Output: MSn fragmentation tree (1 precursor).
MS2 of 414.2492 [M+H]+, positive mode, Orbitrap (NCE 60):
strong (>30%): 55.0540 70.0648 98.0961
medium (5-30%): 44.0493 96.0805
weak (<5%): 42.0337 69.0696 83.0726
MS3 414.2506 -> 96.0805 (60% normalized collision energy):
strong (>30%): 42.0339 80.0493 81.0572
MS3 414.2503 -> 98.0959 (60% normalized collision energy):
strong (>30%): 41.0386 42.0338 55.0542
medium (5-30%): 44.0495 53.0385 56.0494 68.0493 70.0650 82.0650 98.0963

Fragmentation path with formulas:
C22H32N5O3+ -(C16H22N4O3)-> C6H10N+
C22H32N5O3+ -(C16H20N4O3)-> C6H12N+
Question: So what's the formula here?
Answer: C22H31N5O3
Question: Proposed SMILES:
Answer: CCn1c(=O)[nH]c2cc(C(=O)N(C)C3CCN(C4CCN(C)CC4)C3)ccc2c1=O
